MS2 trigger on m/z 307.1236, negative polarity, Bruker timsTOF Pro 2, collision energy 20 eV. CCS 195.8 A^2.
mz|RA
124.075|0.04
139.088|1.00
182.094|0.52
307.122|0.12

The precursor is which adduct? [M-H]-. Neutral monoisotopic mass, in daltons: 308.1307. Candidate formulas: C14H20N4O2S (+0.6 ppm), C11H21FN4O3S (-3.1 ppm), C9H21ClN8S (+3.4 ppm), C14H17FN4O3 (+7.8 ppm); 34 CHNOPSFCl formulas within 10 ppm. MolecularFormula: C14H20N4O2S. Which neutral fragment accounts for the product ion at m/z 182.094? C6H7NS. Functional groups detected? urea, thiazole. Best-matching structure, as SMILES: CC(CNC(=O)Nc1cc(C(C)(C)C)on1)c1nccs1.
